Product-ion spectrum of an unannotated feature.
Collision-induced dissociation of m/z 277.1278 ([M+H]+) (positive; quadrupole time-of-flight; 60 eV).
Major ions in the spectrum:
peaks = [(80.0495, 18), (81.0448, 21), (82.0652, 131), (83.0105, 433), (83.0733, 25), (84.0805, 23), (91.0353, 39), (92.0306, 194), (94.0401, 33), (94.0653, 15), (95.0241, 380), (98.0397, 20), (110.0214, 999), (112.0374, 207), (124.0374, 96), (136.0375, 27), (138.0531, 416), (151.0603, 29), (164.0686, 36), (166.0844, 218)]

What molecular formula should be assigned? C11H15F3N4O. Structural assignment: O=C(NC1CCCN(CC(F)(F)F)C1)c1cc[nH]n1.
